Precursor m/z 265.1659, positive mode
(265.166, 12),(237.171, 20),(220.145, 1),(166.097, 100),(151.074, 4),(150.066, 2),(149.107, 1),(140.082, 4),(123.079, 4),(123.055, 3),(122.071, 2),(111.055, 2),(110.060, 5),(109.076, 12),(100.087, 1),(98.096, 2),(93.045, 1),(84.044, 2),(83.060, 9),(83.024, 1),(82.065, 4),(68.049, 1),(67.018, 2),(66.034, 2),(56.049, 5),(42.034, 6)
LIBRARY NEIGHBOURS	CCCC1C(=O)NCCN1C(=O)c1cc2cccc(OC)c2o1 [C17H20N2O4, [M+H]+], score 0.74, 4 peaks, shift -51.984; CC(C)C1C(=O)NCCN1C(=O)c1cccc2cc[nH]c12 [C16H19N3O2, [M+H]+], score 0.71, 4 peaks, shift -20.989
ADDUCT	[M+H]+
FORMULA	C13H20N4O2
FRAGMENTS	237.171 C12H21N4O+; 166.097 C8H12N3O+; 109.076 C6H9N2+
SMILES	CCCC1C(=O)NCCN1c1nc(C)cc(OC)n1
INSTRUMENT	Orbitrap ID-X, MSn scans merged into one pseudo-MS2
COLLISION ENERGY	stepped or merged NCE 20/30/40/60
